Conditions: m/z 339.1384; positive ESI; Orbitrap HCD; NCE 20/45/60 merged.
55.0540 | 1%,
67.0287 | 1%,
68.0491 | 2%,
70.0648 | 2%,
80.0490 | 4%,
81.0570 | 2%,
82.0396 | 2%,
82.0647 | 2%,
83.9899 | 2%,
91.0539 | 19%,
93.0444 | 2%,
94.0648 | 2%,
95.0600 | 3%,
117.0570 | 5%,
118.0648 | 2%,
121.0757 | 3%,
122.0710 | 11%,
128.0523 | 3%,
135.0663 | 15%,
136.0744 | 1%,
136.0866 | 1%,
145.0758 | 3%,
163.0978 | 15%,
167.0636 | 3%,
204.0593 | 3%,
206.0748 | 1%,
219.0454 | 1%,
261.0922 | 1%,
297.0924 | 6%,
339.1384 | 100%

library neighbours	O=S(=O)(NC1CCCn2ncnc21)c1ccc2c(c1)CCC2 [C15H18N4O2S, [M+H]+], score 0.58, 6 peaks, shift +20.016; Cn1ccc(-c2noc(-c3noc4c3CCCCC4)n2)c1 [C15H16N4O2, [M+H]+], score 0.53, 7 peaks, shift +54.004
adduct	[M+H]+
formula	C17H18N6S
diagnostic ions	91.0539 = benzyl/tropylium
smiles	CCCc1cc(-c2nn3c(Cc4ccccc4)nnc3s2)n(C)n1
